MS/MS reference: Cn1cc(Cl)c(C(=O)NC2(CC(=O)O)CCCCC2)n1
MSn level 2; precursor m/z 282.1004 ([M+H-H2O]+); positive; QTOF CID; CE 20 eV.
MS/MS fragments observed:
123.0812   100 / 143.0017   25 / 160.0280   74 / 240.0906   22 / 282.1013   9
Ion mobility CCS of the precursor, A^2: 162.0
